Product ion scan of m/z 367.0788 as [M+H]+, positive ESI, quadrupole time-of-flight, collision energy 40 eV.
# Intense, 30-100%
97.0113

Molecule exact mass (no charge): 366.0708
Possible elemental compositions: C10H15ClF4N4O4 (-0.7 ppm), C16H18N2O4S2 (+2.0 ppm), C11H18F3O8P (+6.5 ppm); 162 CHNOPSFCl formulas within 10 ppm
Elemental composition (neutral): C16H18N2O4S2
Q: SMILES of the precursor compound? O=C(O)c1ccc(S(=O)(=O)N2CCN(Cc3cccs3)CC2)cc1
